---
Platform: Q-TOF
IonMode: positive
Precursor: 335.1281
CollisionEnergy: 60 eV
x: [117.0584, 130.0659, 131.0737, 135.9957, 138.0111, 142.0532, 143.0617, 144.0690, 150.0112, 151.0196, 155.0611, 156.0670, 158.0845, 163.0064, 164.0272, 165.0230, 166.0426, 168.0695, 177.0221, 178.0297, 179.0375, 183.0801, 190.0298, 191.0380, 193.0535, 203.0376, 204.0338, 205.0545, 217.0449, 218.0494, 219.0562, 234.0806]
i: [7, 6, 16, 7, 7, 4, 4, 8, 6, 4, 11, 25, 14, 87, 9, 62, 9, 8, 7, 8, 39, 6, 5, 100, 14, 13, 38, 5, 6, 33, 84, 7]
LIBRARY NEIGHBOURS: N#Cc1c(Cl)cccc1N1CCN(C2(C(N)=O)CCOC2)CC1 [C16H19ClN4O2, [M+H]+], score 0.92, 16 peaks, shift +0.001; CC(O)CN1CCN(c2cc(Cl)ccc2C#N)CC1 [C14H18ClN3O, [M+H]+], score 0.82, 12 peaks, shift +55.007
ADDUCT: [M+H]+
FORMULA: C16H19ClN4O2
FRAGMENTS: 191.0380 C10H8ClN2+; 165.0230 C8H6ClN2+; 163.0064 C8H4ClN2+
SMILES: N#Cc1ccc(Cl)cc1N1CCN(C2(C(N)=O)CCOC2)CC1
